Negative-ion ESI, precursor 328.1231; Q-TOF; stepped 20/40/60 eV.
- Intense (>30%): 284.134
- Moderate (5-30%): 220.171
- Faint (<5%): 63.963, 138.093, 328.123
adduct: [M-H]-
candidate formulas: C13H17F2N5O3 (+1.3 ppm), C15H23NO5S (+2.1 ppm), C16H25ClNO2P (-2.3 ppm), C13H17F6N3 (-7.0 ppm), C12H27NO5S2 (-8.2 ppm); 45 CHNOPSFCl formulas within 10 ppm
formula: C15H23NO5S
precursor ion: C15H22NO5S-
fragments: 284.134 C14H22NO3S-, 220.171 C14H22NO-, 138.093 C8H12NO-
smiles: C1CS(=O)(=O)CCC1CNC(=O)C1(C(=O)O)CC2(CCC2)C1
